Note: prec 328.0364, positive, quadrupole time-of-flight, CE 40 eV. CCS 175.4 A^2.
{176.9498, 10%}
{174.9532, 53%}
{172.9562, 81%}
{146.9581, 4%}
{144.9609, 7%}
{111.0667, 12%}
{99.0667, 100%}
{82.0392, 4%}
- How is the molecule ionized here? [M+H]+
- Candidate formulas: C12H11Cl2N5O2 (+0.4 ppm), C10H16Cl2N3O3P (-4.6 ppm), C9H11ClFN3O7 (+6.6 ppm), C7H17Cl2FN3O4P (-8.1 ppm), C10H12F3N3O2S2 (-9.7 ppm); 89 CHNOPSFCl formulas within 10 ppm
- Which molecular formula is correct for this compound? C12H11Cl2N5O2
- Tentative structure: Cc1nc(NC(=O)CNC(=O)c2ccc(Cl)cc2Cl)n[nH]1
